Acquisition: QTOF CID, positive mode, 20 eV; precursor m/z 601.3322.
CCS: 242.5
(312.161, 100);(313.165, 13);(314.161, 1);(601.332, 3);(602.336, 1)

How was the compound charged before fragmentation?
[2M+Na]+
Neutral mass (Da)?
289.1712
Give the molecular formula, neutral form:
C14H27NO3S
Q: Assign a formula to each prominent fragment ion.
312.161 C14H27NNaO3S+
Rings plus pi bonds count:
2
